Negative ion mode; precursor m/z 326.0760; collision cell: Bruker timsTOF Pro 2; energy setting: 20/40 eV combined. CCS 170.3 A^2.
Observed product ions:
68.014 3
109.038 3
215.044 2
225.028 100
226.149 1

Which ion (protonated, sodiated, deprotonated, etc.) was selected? [M-H]-. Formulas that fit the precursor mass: C14H12F3N3O3 (+0.6 ppm), C10H14N7O4P (-3.7 ppm), C12H9F4N7 (-7.0 ppm), C7H17F3N3O6P (+7.9 ppm); 71 CHNOPSFCl formulas within 10 ppm. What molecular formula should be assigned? C14H12F3N3O3. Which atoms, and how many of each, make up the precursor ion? C14H11F3N3O3-. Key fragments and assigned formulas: 225.028 C10H4F3N2O-. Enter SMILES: CC(=O)N1CC(O)CC1c1nc(-c2cc(F)c(F)c(F)c2)no1.
